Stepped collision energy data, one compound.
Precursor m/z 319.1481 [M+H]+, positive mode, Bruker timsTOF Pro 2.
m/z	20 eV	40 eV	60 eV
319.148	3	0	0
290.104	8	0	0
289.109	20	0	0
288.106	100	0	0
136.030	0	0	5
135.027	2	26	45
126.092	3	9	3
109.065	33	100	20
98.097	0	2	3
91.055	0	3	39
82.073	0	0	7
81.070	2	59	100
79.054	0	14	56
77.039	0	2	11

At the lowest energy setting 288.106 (C16H18NO2S+) is the base peak; at the highest, 81.070 (C6H9+) is.
fragments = 288.106 C16H18NO2S+, 135.027 C8H7S+, 109.065 C7H9O+, 91.055 C7H7+, 81.070 C6H9+, 79.054 C6H7+, 77.039 C6H5+
formula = C17H22N2O2S
smiles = C(=O)(NC1CCCCC1C(=O)NC)C1CSc2ccccc21
name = N-[2-(methylcarbamoyl)cyclohexyl]-2,3-dihydro-1-benzothiophene-3-carboxamide
